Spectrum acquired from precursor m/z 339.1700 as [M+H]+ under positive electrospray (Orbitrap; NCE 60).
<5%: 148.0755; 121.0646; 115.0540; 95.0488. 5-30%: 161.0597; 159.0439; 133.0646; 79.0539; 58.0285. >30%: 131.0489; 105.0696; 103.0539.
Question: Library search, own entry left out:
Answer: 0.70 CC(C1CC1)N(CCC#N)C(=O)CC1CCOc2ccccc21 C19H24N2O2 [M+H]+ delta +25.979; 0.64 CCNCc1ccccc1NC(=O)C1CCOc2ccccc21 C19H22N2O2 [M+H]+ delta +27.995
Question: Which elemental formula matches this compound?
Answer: C20H22N2O3
Question: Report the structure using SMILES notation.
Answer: CNC(=O)c1cccc(CCNC(=O)c2cccc3c2CCOC3)c1
Question: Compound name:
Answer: N-{2-[3-(methylcarbamoyl)phenyl]ethyl}-3,4-dihydro-1H-2-benzopyran-5-carboxamide
